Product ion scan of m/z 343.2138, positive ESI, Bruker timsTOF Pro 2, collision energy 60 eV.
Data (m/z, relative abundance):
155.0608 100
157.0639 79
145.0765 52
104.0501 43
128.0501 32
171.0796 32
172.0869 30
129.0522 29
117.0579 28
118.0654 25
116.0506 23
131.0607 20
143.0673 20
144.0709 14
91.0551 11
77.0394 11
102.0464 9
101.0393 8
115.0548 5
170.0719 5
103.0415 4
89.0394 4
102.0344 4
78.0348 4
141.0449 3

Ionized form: [M+H]+. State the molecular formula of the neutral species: C19H26N4O2. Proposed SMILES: c1(C(=O)N2CCCC(COCC)C2)cccc(Nc2cnn(C)c2)c1.
